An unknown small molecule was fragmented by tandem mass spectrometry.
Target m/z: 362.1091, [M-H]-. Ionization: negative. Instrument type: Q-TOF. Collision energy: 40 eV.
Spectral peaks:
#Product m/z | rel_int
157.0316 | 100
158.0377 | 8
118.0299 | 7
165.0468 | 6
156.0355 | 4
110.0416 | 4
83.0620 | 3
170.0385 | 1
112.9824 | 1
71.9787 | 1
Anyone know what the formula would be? C16H18FN5O2S. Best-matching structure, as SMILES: CCCn1c(O)nnc1SCC(=O)N(CCC#N)c1ccccc1F.
